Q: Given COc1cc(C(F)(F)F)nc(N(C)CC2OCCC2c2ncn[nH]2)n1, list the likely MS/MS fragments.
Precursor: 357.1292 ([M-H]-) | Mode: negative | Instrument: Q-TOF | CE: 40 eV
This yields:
big peaks: [192.040; 206.055; 297.072]
mid-size peaks: [136.002; 177.017; 178.024; 190.024; 214.024; 216.040; 311.087; 312.096; 357.130]
small peaks: [191.032; 202.024; 244.071; 270.061; 282.053]
CCS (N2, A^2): 177.5
